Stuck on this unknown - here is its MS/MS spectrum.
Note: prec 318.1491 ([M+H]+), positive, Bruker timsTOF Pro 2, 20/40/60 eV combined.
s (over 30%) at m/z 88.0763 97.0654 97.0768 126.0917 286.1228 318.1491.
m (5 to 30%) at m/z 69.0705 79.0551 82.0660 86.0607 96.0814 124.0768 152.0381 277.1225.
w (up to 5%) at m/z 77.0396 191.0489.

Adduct [M+H]+ -> M = 318.1491 - 1.0073 = 317.1418 Da
Tolerance 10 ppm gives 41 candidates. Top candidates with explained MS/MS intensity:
C13H20F5NO2 +1.3 ppm, 75%
C11H17F2N7O2 +2.0 ppm, 78%
C13H23N3O4S +2.8 ppm, 77%
C16H19F4NO +4.9 ppm, 76%
Coverage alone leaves C13H23N3O4S and C11H17F2N7O2 tied. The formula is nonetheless C13H23N3O4S (+2.8 ppm, RDBE 4).
Consistent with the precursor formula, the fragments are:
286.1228 C12H20N3O3S+, loss of methanol (CH4O)
277.1225 C11H21N2O4S+, loss of C2H3N
126.0917 C7H12NO+, loss of C6H12N2O3S
124.0768 C7H10NO+, loss of C6H14N2O3S
97.0768 C5H9N2+, loss of C8H15NO4S
97.0654 C6H9O+, loss of C7H15N3O3S
96.0814 C6H10N+, loss of C7H14N2O4S
88.0763 C4H10NO+, loss of C9H14N2O3S
69.0705 C5H9+, loss of C8H15N3O4S
ID: COCCN(CCC#N)S(=O)(=O)N1CCC2(CCOC2)C1  FORMULA: C13H23N3O4S
Mirror-image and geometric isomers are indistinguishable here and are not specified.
